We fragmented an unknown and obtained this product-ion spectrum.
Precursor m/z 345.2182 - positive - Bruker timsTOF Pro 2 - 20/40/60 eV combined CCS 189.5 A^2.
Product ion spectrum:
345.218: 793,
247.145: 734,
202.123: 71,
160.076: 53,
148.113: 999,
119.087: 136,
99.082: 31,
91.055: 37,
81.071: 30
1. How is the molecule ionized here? [M+H]+
2. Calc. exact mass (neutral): 344.2100
3. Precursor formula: C20H29N2O3+
4. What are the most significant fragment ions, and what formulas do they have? 247.145 C14H19N2O2+; 148.113 C10H14N+; 119.087 C9H11+
5. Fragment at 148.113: C10H14N+
6. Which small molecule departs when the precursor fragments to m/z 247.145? C6H10O
7. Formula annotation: C20H28N2O3
8. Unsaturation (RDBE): 8
9. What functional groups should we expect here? amide; lactam; benzene ring
10. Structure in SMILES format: Cc1cc(C)c(N2CC(C(=O)NC3(C)CCOCC3)CC2=O)c(C)c1
